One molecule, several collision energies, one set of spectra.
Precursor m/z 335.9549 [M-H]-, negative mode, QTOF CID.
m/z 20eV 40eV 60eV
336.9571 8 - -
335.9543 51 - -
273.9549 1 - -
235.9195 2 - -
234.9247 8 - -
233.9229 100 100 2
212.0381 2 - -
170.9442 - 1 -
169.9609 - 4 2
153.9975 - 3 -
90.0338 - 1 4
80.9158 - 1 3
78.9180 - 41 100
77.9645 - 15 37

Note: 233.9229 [C6H5BrNO2S-] is the top peak at low CE, replaced by 78.9180 [Br-] once the energy is high.
1. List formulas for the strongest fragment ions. 233.9229 C6H5BrNO2S-, 78.9180 Br-, 77.9645 NO2S-
2. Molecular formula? C10H12BrNO5S
3. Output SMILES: CC(O)(CNS(=O)(=O)c1ccccc1Br)C(=O)O
